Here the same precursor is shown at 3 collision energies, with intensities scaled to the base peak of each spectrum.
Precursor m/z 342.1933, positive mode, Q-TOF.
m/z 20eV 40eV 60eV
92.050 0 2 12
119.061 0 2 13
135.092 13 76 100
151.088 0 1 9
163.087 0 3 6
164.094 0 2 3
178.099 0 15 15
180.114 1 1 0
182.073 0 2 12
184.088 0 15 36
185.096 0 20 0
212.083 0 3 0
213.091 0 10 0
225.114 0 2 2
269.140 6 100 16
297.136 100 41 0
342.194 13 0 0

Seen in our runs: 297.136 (C16H17N4O2+) tops the low-energy scan, 135.092 (C8H11N2+) tops the high-energy scan.
Name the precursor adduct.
[M+H]+
MS2 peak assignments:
297.136 C16H17N4O2+; 269.140 C15H17N4O+; 184.088 C11H10N3+; 182.073 C11H8N3+; 178.099 C9H12N3O+; 135.092 C8H11N2+; 119.061 C7H7N2+; 92.050 C6H6N+
From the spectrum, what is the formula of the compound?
C18H23N5O2
Report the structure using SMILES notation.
CN(C)C(C(=O)Nc1ccc(N2CCOCC2)cn1)c1cccnc1
